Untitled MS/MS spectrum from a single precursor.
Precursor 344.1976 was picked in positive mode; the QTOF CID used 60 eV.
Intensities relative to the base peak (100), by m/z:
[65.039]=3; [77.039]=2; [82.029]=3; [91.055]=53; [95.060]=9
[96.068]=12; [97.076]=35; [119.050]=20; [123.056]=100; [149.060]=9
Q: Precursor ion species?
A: [M+H]+
Q: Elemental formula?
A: C19H25N3O3
Q: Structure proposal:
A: Cc1nn(C(C)(C)C)c(C)c1C(=O)NCCc1ccc2c(c1)OCO2
